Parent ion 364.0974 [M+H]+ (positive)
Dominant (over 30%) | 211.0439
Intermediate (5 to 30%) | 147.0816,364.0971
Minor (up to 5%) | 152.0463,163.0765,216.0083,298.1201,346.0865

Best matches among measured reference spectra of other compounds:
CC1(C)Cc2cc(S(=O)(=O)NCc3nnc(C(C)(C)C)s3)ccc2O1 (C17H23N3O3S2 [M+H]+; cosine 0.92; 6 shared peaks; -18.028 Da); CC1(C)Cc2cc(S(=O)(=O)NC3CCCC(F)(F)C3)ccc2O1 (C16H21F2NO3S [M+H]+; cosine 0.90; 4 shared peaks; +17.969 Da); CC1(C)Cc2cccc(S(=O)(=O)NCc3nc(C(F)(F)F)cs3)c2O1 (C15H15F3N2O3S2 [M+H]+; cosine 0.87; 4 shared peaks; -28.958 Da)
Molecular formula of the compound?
C16H17N3O5S
Report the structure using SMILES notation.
CC1(C)Cc2cc(S(=O)(=O)NCc3ncc(C(=O)O)cn3)ccc2O1
Which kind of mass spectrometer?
Bruker timsTOF Pro 2
Collision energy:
20 eV
Collision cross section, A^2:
191.6
